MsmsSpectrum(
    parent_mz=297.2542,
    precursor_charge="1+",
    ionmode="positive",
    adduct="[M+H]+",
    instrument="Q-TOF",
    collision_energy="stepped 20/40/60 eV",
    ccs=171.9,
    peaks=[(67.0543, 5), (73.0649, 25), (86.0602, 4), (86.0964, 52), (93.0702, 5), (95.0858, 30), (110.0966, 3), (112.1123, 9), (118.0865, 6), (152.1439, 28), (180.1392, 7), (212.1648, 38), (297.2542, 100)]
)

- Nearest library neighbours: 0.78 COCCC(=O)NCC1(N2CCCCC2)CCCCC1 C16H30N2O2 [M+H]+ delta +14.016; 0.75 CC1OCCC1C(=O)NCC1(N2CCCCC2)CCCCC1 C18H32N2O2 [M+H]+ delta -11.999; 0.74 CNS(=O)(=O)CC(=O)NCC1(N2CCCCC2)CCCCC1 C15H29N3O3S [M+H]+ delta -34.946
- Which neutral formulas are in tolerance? C17H32N2O2 (+1.8 ppm), C10H29FN8O (+7.0 ppm)
- Neutral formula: C17H32N2O2
- Note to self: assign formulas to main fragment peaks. 212.1648 C12H22NO2+; 95.0858 C7H11+; 86.0964 C5H12N+
- Which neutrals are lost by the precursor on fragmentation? C5H11N (piperidine) to 212.1648
- Which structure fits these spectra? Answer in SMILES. COC(C)(C)C(=O)NCC1(N2CCCCC2)CCCCC1
